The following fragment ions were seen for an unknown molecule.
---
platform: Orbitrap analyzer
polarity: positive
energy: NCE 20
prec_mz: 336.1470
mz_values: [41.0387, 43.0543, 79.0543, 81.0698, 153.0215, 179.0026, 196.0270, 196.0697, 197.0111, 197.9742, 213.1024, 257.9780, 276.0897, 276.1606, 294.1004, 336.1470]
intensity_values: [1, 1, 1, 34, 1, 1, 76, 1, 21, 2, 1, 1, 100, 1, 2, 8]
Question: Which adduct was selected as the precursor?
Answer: [M+H]+
Question: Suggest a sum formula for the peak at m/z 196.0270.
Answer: C8H7ClN3O+
Question: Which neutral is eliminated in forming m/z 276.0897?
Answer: C3H8O
Question: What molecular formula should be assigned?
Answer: C17H22ClN3O2
Question: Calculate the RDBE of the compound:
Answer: 8
Question: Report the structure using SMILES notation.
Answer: CC(C)OC1CCC(NC(=O)c2ncc3cc(Cl)ccn23)CC1
